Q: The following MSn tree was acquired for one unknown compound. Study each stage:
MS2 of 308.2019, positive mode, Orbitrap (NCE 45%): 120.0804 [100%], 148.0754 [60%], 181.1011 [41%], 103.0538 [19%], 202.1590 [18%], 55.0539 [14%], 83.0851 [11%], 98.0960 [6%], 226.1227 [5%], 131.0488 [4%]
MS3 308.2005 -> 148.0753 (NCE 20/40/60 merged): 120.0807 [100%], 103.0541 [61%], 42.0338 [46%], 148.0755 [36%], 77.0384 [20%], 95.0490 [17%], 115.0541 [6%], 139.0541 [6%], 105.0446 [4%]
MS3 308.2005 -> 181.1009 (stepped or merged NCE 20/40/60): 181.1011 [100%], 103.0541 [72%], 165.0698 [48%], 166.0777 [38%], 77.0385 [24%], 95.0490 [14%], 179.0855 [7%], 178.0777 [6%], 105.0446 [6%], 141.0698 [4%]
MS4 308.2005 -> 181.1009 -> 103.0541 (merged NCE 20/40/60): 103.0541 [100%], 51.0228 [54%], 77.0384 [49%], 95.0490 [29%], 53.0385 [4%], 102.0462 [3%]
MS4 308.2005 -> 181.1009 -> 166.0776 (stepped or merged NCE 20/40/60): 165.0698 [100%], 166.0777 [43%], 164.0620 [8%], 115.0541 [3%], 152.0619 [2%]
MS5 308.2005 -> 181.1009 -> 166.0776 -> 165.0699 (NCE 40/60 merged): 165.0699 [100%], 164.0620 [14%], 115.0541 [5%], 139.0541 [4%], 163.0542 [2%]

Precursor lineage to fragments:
C21H26NO+ -(C12H16)-> C9H10NO+
C21H26NO+ -(C7H13NO)-> C14H13+ -(C6H6)-> C8H7+
C21H26NO+ -(C7H13NO)-> C14H13+ -(CH3)-> C13H10+ -(H)-> C13H9+
{"adduct": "[M+H]+", "formula": "C21H25NO", "smiles": "CC(C(=O)NC1CCCCC1)(c1ccccc1)c1ccccc1", "name": "N-cyclohexyl-2,2-diphenylpropanamide"}
